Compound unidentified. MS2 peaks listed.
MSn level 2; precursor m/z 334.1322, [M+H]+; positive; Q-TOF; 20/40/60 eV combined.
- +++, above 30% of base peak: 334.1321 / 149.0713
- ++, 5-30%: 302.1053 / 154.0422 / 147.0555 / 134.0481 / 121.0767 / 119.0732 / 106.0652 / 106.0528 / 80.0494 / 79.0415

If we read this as [M+H]+, the neutral should be 334.1322 - 1.0073 = 333.1249 Da.
Accurate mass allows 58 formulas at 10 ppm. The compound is C17H20ClN3O2 (+1.6 ppm, 9 rings plus double bonds).
Key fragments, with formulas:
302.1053 C16H17ClN3O+, loss of methanol (CH4O)
154.0422 C8H9ClN+, loss of C9H12N2O2
149.0713 C8H9N2O+, loss of C9H12ClNO
147.0555 C8H7N2O+, loss of C9H14ClNO
121.0767 C7H9N2+, loss of C10H12ClNO2
119.0732 C8H9N+, loss of C9H12ClN2O2
106.0652 C7H8N+, loss of C10H13ClN2O2
80.0494 C5H6N+, loss of C12H15ClN2O2
79.0415 C5H5N+, loss of C12H16ClN2O2
Here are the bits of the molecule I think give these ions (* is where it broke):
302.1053 *C(CNC(=O)NC(C)c1ccncc1)c1ccc(Cl)cc1
154.0422 *NCC(*)c1ccc(Cl)cc1
149.0713 *C(=O)NC(C)c1ccncc1
147.0555 *C(=O)NC(C)c1ccncc1
It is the C17H20ClN3O2 compound drawn as COC(CNC(=O)NC(C)c1ccncc1)c1ccc(Cl)cc1.
